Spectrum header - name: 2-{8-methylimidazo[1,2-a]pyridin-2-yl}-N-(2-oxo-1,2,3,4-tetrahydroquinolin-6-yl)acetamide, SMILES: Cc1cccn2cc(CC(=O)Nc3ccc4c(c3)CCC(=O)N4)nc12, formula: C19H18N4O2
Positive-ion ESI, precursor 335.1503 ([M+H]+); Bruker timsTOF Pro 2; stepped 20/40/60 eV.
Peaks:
{92.0507, 6}
{119.0614, 21}
{145.0772, 100}
{173.0720, 11}
{317.1409, 5}
{335.1509, 79}
CCS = 189.1
